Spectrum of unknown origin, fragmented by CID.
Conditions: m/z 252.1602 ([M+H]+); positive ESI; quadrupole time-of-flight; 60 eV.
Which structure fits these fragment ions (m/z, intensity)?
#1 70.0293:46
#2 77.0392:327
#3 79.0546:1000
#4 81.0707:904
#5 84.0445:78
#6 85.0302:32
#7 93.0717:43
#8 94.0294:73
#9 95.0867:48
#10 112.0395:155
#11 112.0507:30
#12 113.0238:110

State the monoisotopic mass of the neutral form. 251.1521. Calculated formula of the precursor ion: C14H22NO3+. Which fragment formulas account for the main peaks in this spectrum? 81.0707 C6H9+; 79.0546 C6H7+; 77.0392 C6H5+. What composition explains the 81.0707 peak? C6H9+. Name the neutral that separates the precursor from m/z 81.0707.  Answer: C8H13NO3. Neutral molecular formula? C14H21NO3. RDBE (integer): 5. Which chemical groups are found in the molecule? carboxylic acid; amide. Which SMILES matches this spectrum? C1(C2CCCC(NC(=O)C3CC3C(=O)O)C2)CC1.
